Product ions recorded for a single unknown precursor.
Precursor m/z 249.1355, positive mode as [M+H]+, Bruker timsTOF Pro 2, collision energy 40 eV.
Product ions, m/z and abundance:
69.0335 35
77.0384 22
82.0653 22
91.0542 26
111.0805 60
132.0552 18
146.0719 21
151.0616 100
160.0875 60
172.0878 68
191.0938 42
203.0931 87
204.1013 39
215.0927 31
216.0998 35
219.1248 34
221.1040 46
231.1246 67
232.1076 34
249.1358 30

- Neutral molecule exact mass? 248.1273
- Proposed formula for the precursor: C12H17N4O2+
- Main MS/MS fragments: 231.1246 C12H15N4O+; 221.1040 C10H13N4O2+; 203.0931 C10H11N4O+; 191.0938 C9H11N4O+; 172.0878 C10H10N3+; 160.0875 C9H10N3+; 151.0616 C6H7N4O+; 111.0805 C7H11O+
- Peak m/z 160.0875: C9H10N3+
- What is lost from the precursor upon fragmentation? H2O (water) to 231.1246; C2H4 (ethylene) to 221.1040
- Give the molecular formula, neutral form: C12H16N4O2
- DBE: 7
- Functional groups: amide, aniline nitrogen, piperidine
- Which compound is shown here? 6-[(3aR,7aR)-octahydrofuro[3,2-b]pyridin-4-yl]pyridazine-3-carboxamide
- Which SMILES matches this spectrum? NC(=O)c1ccc(N2CCCC3OCCC32)nn1
